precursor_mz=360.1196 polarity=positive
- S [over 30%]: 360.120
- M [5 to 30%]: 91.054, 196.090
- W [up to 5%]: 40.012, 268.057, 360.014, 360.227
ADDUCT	[M+H]+
NEUTRAL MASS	359.1126
CANDIDATE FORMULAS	C10H17N9O4S (-0.3 ppm), C17H23ClFNO2S (+0.3 ppm), C18H21N3OS2 (-0.8 ppm), C16H23FNO3PS (+0.8 ppm), C20H22ClNOS (+3.5 ppm); 42 CHNOPSFCl formulas within 5 ppm
FORMULA	C18H21N3OS2
PRECURSOR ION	C18H22N3OS2+
FRAGMENTS	196.090 C9H14N3S+, 91.054 C7H7+
SMILES	O=C(CSCc1ccccc1)N1CC2CN(c3nccs3)CC2C1
INSTRUMENT	Orbitrap ID-X
COLLISION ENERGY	20% (normalized)
